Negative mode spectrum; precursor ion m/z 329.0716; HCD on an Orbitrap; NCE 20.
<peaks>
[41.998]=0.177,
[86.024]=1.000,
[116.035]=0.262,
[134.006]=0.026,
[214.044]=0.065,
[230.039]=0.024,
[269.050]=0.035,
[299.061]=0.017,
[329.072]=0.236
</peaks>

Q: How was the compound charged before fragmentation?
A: [M-H]-
Q: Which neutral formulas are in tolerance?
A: C15H14N4O3S (+0.7 ppm), C13H16FN2O5P (+2.4 ppm), C12H15FN4O4S (-2.8 ppm), C13H19N2O4PS (-4.4 ppm); 42 CHNOPSFCl formulas within 5 ppm
Q: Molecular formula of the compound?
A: C15H14N4O3S
Q: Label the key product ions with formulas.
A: 269.050 C13H9N4OS-; 214.044 C11H8N3S-; 116.035 C4H6NO3-; 86.024 C3H4NO2-; 41.998 CNO-
Q: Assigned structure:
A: O=C(NC(CO)CO)c1nccnc1-c1nc2ccccc2s1
